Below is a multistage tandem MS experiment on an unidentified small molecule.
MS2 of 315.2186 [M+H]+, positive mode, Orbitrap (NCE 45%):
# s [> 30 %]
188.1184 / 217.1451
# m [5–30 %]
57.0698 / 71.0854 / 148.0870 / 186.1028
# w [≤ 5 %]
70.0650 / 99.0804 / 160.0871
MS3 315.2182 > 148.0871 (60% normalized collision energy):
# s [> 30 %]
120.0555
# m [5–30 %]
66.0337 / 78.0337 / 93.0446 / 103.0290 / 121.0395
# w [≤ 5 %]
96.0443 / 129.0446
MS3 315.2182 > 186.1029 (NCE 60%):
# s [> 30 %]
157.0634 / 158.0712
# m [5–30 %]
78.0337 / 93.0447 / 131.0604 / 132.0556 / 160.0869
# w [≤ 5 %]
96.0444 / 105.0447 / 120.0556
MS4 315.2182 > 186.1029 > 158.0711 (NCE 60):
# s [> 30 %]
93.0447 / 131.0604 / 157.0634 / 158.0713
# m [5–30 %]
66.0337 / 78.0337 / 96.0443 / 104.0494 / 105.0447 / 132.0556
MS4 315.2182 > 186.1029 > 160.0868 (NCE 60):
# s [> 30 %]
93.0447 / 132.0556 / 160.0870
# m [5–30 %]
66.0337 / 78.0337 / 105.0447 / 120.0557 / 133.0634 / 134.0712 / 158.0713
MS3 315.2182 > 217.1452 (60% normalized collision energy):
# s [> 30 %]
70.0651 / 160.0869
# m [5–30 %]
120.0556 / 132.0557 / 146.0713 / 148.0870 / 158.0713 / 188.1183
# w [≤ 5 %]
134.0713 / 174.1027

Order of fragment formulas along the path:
C18H27N4O+ -(C10H17NO)-> C8H10N3+
C18H27N4O+ -(C7H15NO)-> C11H12N3+ -(C2H4)-> C9H8N3+
C18H27N4O+ -(C7H15NO)-> C11H12N3+ -(C2H2)-> C9H10N3+
C18H27N4O+ -(C6H10O)-> C12H17N4+
1. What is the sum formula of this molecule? C18H26N4O
2. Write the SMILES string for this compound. CCn1c(C2CCN(C(=O)CC(C)(C)C)C2)nc2cccnc21
3. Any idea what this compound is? 1-(3-{3-ETHYL-3H-IMIDAZO[4,5-B]PYRIDIN-2-YL}PYRROLIDIN-1-YL)-3,3-DIMETHYLBUTAN-1-ONE
